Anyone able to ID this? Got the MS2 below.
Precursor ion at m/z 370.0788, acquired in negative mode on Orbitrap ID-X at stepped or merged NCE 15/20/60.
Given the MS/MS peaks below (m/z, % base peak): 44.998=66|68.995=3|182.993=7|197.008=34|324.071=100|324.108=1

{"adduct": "[M+HCOO]-", "neutral_mass": "325.0805", "precursor_ion": "C13H16ClF3N3O4-", "formula": "C12H15ClF3N3O2", "rdbe": "5", "groups": "amide, pyrazole, trifluoromethyl, aryl chloride", "smiles": "Cc1c(Cl)c(C(F)(F)F)nn1CC(=O)NCC1CCCO1", "name": "2-[4-chloro-5-methyl-3-(trifluoromethyl)-1H-pyrazol-1-yl]-N-(tetrahydro-2-furanylmethyl)acetamide"}
